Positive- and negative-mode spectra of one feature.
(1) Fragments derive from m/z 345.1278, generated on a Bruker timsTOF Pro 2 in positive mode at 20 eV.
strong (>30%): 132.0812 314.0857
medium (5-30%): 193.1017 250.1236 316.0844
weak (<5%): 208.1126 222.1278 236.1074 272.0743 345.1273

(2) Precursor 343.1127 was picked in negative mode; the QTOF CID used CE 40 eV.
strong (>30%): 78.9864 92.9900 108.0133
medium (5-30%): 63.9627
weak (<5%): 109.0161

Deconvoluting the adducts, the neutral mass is 344.1205 from 345.1278 as [M+H]+; 344.1200 from 343.1127 as [M-H]-.
{"formula": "C18H20N2O3S", "fragments": "from the [M+H]+ precursor, 314.0857 C17H16NO3S+, 250.1236 C17H16NO+, 222.1278 C16H16N+, 193.1017 C15H13+, 132.0812 C9H10N+", "smiles": "CNS(=O)(=O)CC(=O)N1Cc2ccccc2C(c2ccccc2)C1", "name": "N-methyl-2-oxo-2-(4-phenyl-1,2,3,4-tetrahydroisoquinolin-2-yl)ethane-1-sulfonamide"}
